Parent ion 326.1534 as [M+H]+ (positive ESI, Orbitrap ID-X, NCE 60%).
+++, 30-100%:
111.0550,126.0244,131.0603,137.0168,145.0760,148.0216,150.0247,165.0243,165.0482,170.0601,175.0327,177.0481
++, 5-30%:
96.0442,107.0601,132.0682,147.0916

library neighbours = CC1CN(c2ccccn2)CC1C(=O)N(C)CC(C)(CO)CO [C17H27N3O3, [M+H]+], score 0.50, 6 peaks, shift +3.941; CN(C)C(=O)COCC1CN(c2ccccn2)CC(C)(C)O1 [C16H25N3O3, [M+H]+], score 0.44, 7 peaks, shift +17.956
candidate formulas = C15H23N3O3S (+0.3 ppm), C13H25F2N3S2 (+1.0 ppm), C15H20F5NO (-1.2 ppm), C14H25ClFNO4 (+1.6 ppm); 17 CHNOPSFCl formulas within 5 ppm
formula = C15H23N3O3S
fragments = 175.0327 C9H7N2S+, 165.0482 C8H9N2S+, 145.0760 C9H9N2+
smiles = O=S(=O)(c1cccnc1N1CCC(CO)C1)N1CCCCC1
